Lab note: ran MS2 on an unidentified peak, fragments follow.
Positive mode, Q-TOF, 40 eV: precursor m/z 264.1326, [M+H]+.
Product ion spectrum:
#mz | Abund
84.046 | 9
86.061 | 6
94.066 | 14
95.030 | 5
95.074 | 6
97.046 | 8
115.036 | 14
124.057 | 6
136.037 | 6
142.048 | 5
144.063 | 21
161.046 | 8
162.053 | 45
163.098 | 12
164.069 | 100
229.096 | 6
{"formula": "C11H16F3N3O", "groups": "amide, primary amine, secondary amine, piperidine, pyrrolidine, trifluoromethyl", "smiles": "NC1(C(=O)NCC23CNCC2(C(F)(F)F)C3)CC1", "name": "rac-1-amino-N-{[(1R,5S)-5-(trifluoromethyl)-3-azabicyclo[3.1.0]hexan-1-yl]methyl}cyclopropane-1-carboxamide"}
